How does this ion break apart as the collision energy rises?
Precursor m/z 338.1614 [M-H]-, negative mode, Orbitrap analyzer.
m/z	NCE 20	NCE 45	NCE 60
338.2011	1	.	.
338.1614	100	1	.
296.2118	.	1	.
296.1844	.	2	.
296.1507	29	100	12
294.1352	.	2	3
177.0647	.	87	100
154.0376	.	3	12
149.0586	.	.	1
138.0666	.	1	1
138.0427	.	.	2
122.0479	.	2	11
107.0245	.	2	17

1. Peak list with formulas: 296.1507 C16H18N5O-
2. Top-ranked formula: C18H21N5O2
3. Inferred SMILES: CCc1ccc(CN(C(C)=O)c2nc3nc(C)c(C)c(=O)n3[nH]2)cc1
4. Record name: N-{5,6-DIMETHYL-7-OXO-4H,7H-[1,2,4]TRIAZOLO[1,5-A]PYRIMIDIN-2-YL}-N-[(4-ETHYLPHENYL)METHYL]ACETAMIDE
